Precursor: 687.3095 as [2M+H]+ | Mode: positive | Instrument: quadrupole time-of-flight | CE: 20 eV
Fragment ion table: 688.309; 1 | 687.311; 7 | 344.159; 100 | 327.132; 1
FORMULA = C16H20F3N3O2
PRECURSOR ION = C32H41F6N6O4+
GROUPS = amide; secondary amine; benzene ring; piperidine; trifluoromethyl
SMILES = CC(=O)N1CC(NCc2cccc(C(N)=O)c2)CCC1C(F)(F)F
NAME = 3-({[1-acetyl-6-(trifluoromethyl)piperidin-3-yl]amino}methyl)benzamide
